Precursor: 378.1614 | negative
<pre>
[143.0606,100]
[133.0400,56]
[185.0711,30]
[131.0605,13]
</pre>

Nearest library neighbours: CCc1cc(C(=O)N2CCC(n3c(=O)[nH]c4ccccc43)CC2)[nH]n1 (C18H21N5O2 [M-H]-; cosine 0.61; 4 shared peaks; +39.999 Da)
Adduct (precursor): [M-H]-
Candidate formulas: C22H22FN3O2 (-2.4 ppm), C11H27F2N5O5S (-3.7 ppm), C15H22FN9S (-4.3 ppm); 38 CHNOPSFCl formulas within 5 ppm
Which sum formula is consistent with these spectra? C22H22FN3O2
Annotated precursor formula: C22H21FN3O2-
Note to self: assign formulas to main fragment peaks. 185.0711 C11H9N2O-, 143.0606 C9H7N2-, 133.0400 C7H5N2O-
Chemical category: Organooxygen compounds / Carbonyl compounds
Detected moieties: ketone, tertiary amine, benzene ring, imidazole, aryl fluoride
What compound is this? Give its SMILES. O=C(CCCN1CC=C(n2c(=O)[nH]c3ccccc32)CC1)c1ccc(F)cc1
What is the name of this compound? droperidol
Instrument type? Orbitrap ID-X
CE: NCE 60
